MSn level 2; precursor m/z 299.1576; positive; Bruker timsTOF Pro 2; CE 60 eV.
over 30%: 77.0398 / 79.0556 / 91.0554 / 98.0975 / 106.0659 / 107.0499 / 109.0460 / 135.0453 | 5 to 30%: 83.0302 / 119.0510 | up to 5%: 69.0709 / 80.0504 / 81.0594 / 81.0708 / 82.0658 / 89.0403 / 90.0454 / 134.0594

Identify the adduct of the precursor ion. [M+H]+. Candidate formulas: C15H20F2N2O2 (+3.5 ppm), C8H23N6O4P (-5.1 ppm), C9H23ClN6O3 (-5.7 ppm), C10H18F4N6 (-8.7 ppm), C13H28FO2PS (-9.5 ppm); 26 CHNOPSFCl formulas within 10 ppm. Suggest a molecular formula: C15H20F2N2O2. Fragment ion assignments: 135.0453 C8H7O2+, 98.0975 C6H12N+, 82.0658 C5H8N+, 81.0708 C6H9+, 69.0709 C5H9+. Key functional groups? amide; secondary amine; benzene ring; piperidine. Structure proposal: CC1(NC(=O)Cc2ccccc2OC(F)F)CCNCC1. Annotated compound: 2-[2-(difluoromethoxy)phenyl]-N-(4-methylpiperidin-4-yl)acetamide.
